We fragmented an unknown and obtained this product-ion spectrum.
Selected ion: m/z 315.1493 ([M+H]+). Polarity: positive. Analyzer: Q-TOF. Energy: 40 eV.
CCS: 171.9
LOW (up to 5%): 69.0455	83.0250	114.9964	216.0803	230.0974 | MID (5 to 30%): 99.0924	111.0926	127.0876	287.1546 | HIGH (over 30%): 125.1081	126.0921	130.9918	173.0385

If [M+H]+ is correct, the neutral compound is 315.1493 - 1.0073 = 314.1420 Da.
formula_candidates=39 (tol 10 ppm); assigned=C13H22N4O3S; error=+2.4 ppm; rdbe=5
Interpreting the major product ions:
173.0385 C6H9N2O2S+, loss of C7H14N2O
130.9918 C3H3N2O2S+, loss of C10H20N2O
127.0876 C6H11N2O+, loss of C7H12N2O2S
126.0921 C7H12NO+, loss of C6H11N3O2S
125.1081 C7H13N2+, loss of C6H10N2O3S
111.0926 C6H11N2+, loss of C7H12N2O3S
99.0924 C5H11N2+, loss of C8H12N2O3S
Pieces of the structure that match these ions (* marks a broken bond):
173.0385 *S(=O)(=O)c1cnn(C(C)C)c1
130.9918 *n1cc(S(*)(=O)=O)cn1
126.0921 *CCN(C)C(=O)C(*)(C)C
111.0926 *c1cnn(C(C)C)c1
Solution: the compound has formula C13H22N4O3S and SMILES CC(C)n1cc(S(=O)(=O)N2CCN(C)C(=O)C2(C)C)cn1.
